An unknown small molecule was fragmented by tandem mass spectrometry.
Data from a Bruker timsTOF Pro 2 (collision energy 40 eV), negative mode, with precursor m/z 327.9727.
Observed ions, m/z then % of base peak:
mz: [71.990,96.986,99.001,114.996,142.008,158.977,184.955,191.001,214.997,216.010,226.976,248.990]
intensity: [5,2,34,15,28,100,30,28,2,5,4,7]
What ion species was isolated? [M-H]-
Molecular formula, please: C12H9Cl2N3O2S
Which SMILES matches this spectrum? NC(=O)c1csc(NC(=O)Cc2cccc(Cl)c2Cl)n1
